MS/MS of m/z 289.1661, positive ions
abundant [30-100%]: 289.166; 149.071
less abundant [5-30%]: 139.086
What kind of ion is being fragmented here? [M+H]+. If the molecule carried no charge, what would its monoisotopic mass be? 288.1586. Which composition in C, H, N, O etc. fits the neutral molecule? C15H20N4O2. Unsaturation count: 8. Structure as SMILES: CN(C)c1ccc(C(=O)N2CCN(C3CC3)C(=O)C2)cn1. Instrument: Orbitrap ID-X. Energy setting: 20% (normalized).
